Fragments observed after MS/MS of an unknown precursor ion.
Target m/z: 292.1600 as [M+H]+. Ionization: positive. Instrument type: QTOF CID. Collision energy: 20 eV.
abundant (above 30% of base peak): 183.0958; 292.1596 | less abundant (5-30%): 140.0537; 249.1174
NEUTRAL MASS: 291.1518
PRECURSOR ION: C14H22N5S+
FRAGMENTS: 249.1174 C12H17N4S+; 183.0958 C9H15N2S+; 140.0537 C7H10NS+
FORMULA: C14H21N5S
RDBE: 7
GROUPS: tertiary amine; thiazole
SMILES: n1nc2n(c1CN(C)Cc1csc(C(C)C)n1)CCC2
